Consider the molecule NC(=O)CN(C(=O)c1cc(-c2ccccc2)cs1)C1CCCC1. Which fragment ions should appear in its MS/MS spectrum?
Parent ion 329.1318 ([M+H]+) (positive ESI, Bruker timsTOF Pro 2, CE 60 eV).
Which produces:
115.055	1.00
187.022	0.52 (C11H7OS+)
159.027	0.07 (C10H7S+)
160.028	0.05
111.025	0.03
188.015	0.02
159.030	0.02
